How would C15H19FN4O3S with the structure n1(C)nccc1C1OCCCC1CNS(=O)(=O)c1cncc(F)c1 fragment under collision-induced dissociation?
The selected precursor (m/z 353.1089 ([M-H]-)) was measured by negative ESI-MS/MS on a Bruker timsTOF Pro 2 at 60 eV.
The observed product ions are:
abundant (>30%): 96.0258 [C5H3FN-] | less abundant (5-30%): 159.9879 [C5H3FNO2S-] 111.0367 112.0207 174.9984 [C5H4FN2O2S-] 76.0195 [C5H2N-] | low abundance (<5%): 81.0457 [C4H5N2-]
Ion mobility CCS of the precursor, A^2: 178.2
